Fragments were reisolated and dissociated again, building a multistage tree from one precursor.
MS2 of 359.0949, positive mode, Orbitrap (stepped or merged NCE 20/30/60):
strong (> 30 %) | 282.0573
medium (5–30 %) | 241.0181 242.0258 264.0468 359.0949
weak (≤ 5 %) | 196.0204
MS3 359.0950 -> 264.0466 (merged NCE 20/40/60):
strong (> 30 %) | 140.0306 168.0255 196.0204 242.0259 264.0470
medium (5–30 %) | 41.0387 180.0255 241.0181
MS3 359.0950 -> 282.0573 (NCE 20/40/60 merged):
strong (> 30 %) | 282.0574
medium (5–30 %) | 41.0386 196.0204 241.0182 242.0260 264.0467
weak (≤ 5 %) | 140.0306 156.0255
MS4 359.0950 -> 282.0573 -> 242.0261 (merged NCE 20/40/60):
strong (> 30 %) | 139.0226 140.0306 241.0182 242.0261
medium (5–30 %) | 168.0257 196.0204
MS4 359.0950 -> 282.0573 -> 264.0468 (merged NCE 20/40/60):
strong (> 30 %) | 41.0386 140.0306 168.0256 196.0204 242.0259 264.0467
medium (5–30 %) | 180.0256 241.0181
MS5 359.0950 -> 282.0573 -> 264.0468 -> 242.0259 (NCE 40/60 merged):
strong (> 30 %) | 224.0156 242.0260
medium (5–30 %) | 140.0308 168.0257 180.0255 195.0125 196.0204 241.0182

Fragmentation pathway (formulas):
C17H13F2N4O3+ -(C4H5N3)-> C13H8F2NO3+
adduct: [M+H]+
formula: C17H12F2N4O3
smiles: CC1COc2c(F)c(F)cc3c(=O)c(C(=O)Nc4ncccn4)cn1c23
